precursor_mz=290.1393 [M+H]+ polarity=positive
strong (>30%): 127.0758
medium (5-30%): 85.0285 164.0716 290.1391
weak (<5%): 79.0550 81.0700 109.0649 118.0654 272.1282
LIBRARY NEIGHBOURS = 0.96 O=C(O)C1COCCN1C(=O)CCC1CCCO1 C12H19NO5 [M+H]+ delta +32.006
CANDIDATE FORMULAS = C16H19NO4 (+2.1 ppm), C17H15N5 (-2.5 ppm), C10H21F2NO6 (-5.8 ppm), C6H18ClF2N9 (-7.4 ppm), C6H21Cl2N9 (+8.0 ppm); 22 CHNOPSFCl formulas within 10 ppm
FORMULA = C16H19NO4
FRAGMENTS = 164.0716 C9H10NO2+, 127.0758 C7H11O2+, 85.0285 C4H5O2+
GROUPS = carboxylic acid; amide; benzene ring
SMILES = O=C(O)C1CN(C(=O)CCC2CCCO2)c2ccccc21
NAME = 1-[3-(oxolan-2-yl)propanoyl]-2,3-dihydro-1H-indole-3-carboxylic acid
INSTRUMENT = Bruker timsTOF Pro 2
COLLISION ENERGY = 20 eV
CCS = 165.9
